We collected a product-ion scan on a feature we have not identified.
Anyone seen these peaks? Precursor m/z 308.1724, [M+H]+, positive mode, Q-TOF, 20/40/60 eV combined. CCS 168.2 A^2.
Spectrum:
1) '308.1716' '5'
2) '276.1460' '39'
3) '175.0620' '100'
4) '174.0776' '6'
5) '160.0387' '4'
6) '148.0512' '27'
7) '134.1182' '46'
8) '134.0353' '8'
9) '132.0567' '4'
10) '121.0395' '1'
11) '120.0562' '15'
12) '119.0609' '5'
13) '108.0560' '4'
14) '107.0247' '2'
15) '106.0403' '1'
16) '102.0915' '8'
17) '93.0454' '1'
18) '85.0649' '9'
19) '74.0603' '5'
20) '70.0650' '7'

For [M+H]+ the neutral molecule weighs 308.1724 - 1.0073 = 307.1651.
Against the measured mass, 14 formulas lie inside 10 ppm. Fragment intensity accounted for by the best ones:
C14H21N5O3 +2.2 ppm, 100%
C12H26N3O4P -3.2 ppm, 77%
C13H25NO7 +6.6 ppm, 75%
Fragment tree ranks C14H21N5O3 first (+2.2 ppm, RDBE 7).
Diagnostic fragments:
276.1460 C13H18N5O2+, loss of methanol (CH4O)
175.0620 C8H7N4O+, loss of C6H15NO2
148.0512 C7H6N3O+, loss of C7H16N2O2
134.1182 C6H16NO2+, loss of C8H6N4O
120.0562 C6H6N3+, loss of C8H16N2O3
Interpreted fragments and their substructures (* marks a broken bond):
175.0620 *C(=O)c1c[nH]nc1-c1cnn(C)c1
134.1182 *NC(CCOC)COC
Best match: N-(1,4-dimethoxybutan-2-yl)-1'-methyl-1H,1'H-[3,4'-bipyrazole]-4-carboxamide (C14H21N5O3), SMILES COCC(CCOC)NC(=O)c1c[nH]nc1-c1cnn(C)c1
